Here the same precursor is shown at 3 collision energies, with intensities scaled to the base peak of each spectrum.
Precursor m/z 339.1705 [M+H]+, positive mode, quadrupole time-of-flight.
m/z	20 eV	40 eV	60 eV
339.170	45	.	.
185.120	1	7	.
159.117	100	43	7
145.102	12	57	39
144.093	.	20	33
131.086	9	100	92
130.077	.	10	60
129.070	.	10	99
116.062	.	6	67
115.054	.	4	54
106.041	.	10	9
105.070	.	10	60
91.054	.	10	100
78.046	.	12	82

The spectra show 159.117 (C12H15+) as the strongest signal at low energy, with 91.054 (C7H7+) taking its place at high energy.
{"fragments": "159.117 C12H15+, 145.102 C11H13+, 144.093 C11H12+, 131.086 C10H11+, 130.077 C10H10+, 129.070 C10H9+, 116.062 C9H8+, 115.054 C9H7+", "formula": "C20H22N2O3", "smiles": "Cc1cc(C)cc(C2(C(=O)NCc3ccc([N+](=O)[O-])cc3)CCC2)c1"}
